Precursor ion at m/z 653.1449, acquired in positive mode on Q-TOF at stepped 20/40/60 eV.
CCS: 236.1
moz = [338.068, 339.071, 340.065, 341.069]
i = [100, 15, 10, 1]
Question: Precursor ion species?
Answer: [2M+Na]+
Question: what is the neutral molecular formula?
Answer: C16H14ClN3O2
